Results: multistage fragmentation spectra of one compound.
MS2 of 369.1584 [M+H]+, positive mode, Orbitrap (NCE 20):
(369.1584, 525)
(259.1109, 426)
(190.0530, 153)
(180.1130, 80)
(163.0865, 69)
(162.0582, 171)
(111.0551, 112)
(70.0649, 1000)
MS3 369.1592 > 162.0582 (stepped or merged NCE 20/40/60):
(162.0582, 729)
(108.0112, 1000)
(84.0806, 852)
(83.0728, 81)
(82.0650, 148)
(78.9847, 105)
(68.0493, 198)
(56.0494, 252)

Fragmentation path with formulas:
C16H25N4O4S+ -(C10H13N3O2)-> C6H12NO2S+
{"formula": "C16H24N4O4S", "smiles": "Cc1ccc(OC2CCN(C(=O)C3CCN(S(C)(=O)=O)CC3)C2)nn1"}
